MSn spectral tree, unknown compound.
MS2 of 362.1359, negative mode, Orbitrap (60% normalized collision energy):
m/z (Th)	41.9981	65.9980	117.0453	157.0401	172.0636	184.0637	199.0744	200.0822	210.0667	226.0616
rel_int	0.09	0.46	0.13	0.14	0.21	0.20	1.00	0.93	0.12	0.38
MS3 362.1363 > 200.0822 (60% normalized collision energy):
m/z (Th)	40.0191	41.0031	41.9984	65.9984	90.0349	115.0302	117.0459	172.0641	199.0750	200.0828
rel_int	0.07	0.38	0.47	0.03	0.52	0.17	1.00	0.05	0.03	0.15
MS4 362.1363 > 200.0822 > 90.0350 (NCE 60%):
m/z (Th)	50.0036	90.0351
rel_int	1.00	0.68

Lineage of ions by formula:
C18H16N7O2- -(C7H6N4O)-> C11H10N3O- -(C5H6N2O)-> C6H4N-
adduct	[M-H]-
formula	C18H17N7O2
smiles	Cc1cc(=O)[nH]c(-c2cccc(NC(=O)c3cn(CCCC#N)nn3)c2)n1
